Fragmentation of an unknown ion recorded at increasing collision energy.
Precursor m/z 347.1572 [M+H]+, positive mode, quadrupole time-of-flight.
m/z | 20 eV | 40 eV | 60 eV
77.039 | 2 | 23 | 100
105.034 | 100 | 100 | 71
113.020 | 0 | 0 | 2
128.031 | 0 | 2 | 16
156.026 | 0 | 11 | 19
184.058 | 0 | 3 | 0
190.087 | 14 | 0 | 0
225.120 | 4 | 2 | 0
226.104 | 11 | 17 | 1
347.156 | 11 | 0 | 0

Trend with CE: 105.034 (C7H5O+) dominant early, 77.039 (C6H5+) dominant late.
Q: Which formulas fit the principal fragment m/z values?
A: 226.104 C12H14F2NO+, 190.087 C11H12NO2+, 156.026 C7H4F2NO+, 128.031 C6H4F2N+, 105.034 C7H5O+, 77.039 C6H5+
Q: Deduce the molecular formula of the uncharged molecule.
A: C19H20F2N2O2
Q: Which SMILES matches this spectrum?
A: CCN(C(=O)CCCNC(=O)c1ccccc1)c1ccc(F)c(F)c1
Q: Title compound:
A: N-(3,4-difluorophenyl)-N-ethyl-4-(phenylformamido)butanamide
